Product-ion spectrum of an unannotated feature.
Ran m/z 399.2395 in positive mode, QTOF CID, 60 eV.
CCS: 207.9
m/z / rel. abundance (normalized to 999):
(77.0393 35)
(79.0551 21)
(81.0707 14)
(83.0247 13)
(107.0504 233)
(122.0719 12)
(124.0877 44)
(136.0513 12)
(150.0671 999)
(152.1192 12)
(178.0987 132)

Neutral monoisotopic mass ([M+H]+): 399.2395 - 1.0073 = 398.2322 Da
Accurate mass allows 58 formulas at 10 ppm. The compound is C22H30N4O3 (+1.1 ppm, 10 rings plus double bonds).
Assign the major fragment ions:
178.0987 C9H12N3O+, loss of C13H19NO2
150.0671 C7H8N3O+, loss of C15H23NO2
124.0877 C6H10N3+, loss of C16H21NO3
107.0504 C7H7O+, loss of C15H24N4O2
77.0393 C6H5+, loss of C16H26N4O3; phenyl
Substructures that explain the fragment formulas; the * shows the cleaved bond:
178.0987 *C(=O)Nc1cc(C2CCC2)nn1C
107.0504 *Cc1cccc(O)c1
77.0393 *c1cccc(*)c1
Match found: C22H30N4O3 / Cn1nc(C2CCC2)cc1NC(=O)N(Cc1cccc(O)c1)C1CCC(O)CC1
